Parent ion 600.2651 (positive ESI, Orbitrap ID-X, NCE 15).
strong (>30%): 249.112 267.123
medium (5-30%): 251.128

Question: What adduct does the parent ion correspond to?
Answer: [M+NH4]+
Question: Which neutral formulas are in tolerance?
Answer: C28H38O13 (+0.1 ppm), C21H34F3N8O6P (+3.7 ppm), C22H42ClF3N4O4S2 (+4.2 ppm), C20H30F4N10O6 (+4.6 ppm); 292 CHNOPSFCl formulas within 5 ppm
Question: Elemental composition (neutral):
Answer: C28H38O13
Question: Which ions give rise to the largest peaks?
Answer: 267.123 C14H19O5+, 251.128 C14H19O4+, 249.112 C14H17O4+
Question: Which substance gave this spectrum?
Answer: (-)-Lyoniresinol 9'-O-glucoside
Question: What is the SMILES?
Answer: COc1cc(C2c3c(cc(OC)c(O)c3OC)CC(CO)C2COC2OC(CO)C(O)C(O)C2O)cc(OC)c1O
Question: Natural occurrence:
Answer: Acanthus ilicifolius, Cordiera sessilis, Chaenomeles sinensis, among others
